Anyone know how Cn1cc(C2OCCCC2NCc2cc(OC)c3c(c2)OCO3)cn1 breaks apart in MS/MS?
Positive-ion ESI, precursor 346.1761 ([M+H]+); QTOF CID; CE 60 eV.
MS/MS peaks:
{"mzs": [63.023,64.031,77.039,79.055,92.026,94.042,95.061,107.050,120.021,122.037,135.045,150.032,165.055,189.042,204.066,230.081],
 "intensities": [0.02,0.03,0.64,0.16,0.17,0.08,0.02,0.04,0.33,0.11,0.08,0.06,1.00,0.02,0.07,0.02],
 "assignment": ["C5H3+","C5H4+","C6H5+","C6H7+","","","C5H7N2+","C7H7O+","","","C8H7O2+","","C9H9O3+","","C11H10NO3+","C13H12NO3+"]}
